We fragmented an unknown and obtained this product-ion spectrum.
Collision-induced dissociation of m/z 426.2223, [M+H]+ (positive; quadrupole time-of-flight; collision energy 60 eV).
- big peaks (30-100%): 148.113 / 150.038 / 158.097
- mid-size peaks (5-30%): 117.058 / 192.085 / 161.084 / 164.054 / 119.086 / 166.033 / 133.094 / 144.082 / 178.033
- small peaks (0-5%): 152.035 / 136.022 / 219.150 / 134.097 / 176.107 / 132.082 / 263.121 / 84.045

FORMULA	C24H31N3O2S
SMILES	Cc1cc(C)c(NC(=O)CN(C)CC(=O)N2CCC(C)Sc3ccccc32)c(C)c1
